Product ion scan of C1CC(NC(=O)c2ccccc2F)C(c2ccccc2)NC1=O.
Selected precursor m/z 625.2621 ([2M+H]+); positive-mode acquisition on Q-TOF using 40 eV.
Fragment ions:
173.0990:10; 173.1097:9; 174.0916:100; 175.0750:8; 296.1082:10
